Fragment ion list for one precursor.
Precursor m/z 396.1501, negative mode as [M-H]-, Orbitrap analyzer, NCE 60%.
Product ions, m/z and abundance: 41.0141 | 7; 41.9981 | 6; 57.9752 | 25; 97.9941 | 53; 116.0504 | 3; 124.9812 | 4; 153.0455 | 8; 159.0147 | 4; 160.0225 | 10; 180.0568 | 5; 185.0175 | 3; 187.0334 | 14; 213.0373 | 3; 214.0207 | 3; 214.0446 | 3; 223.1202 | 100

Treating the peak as [M-H]- leaves a neutral of 396.1501 + 1.0073 = 397.1574 Da.
Q: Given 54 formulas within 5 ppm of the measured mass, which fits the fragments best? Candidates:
C11H25FN9O2PS 0.0 ppm, 75%
C20H23N5O2S +0.3 ppm, 85%
C9H23ClF3N9O3 +2.3 ppm, 80%
C17H24FN5O3S -2.5 ppm, 85%
Tie-break: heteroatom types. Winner C20H23N5O2S (+0.3 ppm, RDBE 12); runner-up C17H24FN5O3S needs more element kinds.
Main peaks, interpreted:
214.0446 C11H8N3S-, loss of C9H14N2O2
214.0207 C11H6N2OS-, loss of C9H16N3O
187.0334 C10H7N2S-, loss of C10H15N3O2
185.0175 C10H5N2S-, loss of C10H17N3O2
124.9812 C4HN2OS-, loss of C16H21N3O
116.0504 C8H6N-, loss of C12H16N4O2S
97.9941 C3H2N2S-, loss of C17H20N3O2
41.9981 CNO-, loss of C19H22N4OS; cyanate
41.0141 CHN2-, loss of C19H21N3O2S
Solution: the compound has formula C20H23N5O2S and SMILES CN(C)C(=O)N1CCC(C(=O)Nc2ncc(Cc3ccc(C#N)cc3)s2)CC1.
